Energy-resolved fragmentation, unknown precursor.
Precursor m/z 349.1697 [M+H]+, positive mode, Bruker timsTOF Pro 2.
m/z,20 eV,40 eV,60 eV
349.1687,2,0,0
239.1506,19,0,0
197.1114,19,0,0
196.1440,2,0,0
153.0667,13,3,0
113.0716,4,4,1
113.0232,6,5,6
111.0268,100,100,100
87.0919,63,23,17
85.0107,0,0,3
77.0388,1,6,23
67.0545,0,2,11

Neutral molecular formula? C17H24N4O2S
Structure, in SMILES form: CCc1noc(C)c1NC(=O)N1CCN(C(C)c2ccsc2)CC1
